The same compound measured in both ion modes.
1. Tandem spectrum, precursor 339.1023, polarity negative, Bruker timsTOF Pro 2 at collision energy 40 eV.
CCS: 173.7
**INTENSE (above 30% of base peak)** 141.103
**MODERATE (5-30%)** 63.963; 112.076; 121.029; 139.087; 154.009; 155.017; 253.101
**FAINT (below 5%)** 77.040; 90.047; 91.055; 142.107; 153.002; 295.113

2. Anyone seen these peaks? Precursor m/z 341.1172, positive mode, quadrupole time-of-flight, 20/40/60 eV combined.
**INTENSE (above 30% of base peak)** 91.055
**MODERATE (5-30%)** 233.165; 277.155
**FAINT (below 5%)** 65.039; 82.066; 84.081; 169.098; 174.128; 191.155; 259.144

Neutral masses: 340.1096 from 339.1023 as [M-H]-, 340.1099 from 341.1172 as [M+H]+.
Q: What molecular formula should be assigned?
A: C15H20N2O5S
Q: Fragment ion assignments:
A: from the [M+H]+ precursor, 91.055 C7H7+, 82.066 C5H8N+
Q: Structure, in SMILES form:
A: O=C(O)CC(=O)NC1CCN(S(=O)(=O)Cc2ccccc2)CC1
